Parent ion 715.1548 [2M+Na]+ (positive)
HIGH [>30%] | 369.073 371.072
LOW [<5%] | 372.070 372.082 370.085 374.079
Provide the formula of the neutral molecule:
C16H15ClN4O3
Instrument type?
Bruker timsTOF Pro 2
Collision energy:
stepped 20/40/60 eV
Collision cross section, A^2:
263.2
